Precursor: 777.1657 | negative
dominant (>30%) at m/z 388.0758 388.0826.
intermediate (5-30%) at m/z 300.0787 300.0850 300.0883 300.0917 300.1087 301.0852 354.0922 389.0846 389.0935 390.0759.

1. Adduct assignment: [2M-H]-
2. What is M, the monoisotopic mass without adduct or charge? 389.0868
3. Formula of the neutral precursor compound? C18H19N3O3S2
4. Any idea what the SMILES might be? CC(Sc1nc2sc3c(c2c(=O)[nH]1)CCCC3)C(=O)NCc1ccco1
5. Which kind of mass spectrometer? Bruker timsTOF Pro 2
6. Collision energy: 40 eV
